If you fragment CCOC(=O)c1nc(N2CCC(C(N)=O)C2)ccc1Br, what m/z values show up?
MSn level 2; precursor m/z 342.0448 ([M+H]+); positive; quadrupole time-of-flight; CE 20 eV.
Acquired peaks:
[189.0897,3];
[250.9825,4] = C10H8BrN2O+;
[268.0086,79] = C10H11BrN3O+;
[278.9771,14] = C11H8BrN2O2+;
[296.0037,89] = C11H11BrN3O2+;
[314.0143,8] = C11H13BrN3O3+;
[325.0198,9] = C13H14BrN2O3+;
[342.0456,100] = C13H17BrN3O3+
